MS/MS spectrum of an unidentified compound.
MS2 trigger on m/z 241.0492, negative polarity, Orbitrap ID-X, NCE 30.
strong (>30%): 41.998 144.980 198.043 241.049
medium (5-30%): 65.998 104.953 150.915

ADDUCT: [M-H]-
NEUTRAL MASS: 242.0571
PRECURSOR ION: C9H10ClN4O2-
FRAGMENTS: 198.043 C8H9ClN3O-; 144.980 C4H2ClN2O2-
FORMULA: C9H11ClN4O2
RDBE: 6
CLASS: Diazines / Pyrimidines and pyrimidine derivatives
GROUPS: pyrimidine, aryl chloride
SMILES: N=C1CCCN1Cc1nc(O)nc(O)c1Cl
NAME: Tipiracil
